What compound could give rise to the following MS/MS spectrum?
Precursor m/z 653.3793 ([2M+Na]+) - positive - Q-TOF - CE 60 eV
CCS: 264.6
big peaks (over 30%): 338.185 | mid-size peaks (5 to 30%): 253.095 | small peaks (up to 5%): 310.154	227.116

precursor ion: C36H50N6NaO4+
formula: C18H25N3O2
groups: lactam; urea; benzene ring
smiles: c1cccc(C(CN2CCCC2=O)NC(=O)NCC2CCC2)c1
